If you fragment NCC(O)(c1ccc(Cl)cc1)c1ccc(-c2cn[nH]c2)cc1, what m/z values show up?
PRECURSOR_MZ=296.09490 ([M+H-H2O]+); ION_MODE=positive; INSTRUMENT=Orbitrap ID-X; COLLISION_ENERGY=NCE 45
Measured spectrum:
> [117.05723,100]
> [118.06503,19]
> [125.01520,68]
> [145.07611,41]
> [152.02620,25]
> [157.07610,26]
> [184.08733,9]
> [215.08621,7]
> [217.08919,32]
> [225.04732,16]
> [243.09247,18]
> [244.10028,52]
> [261.12686,5]
> [279.06949,27]
> [296.09592,12]
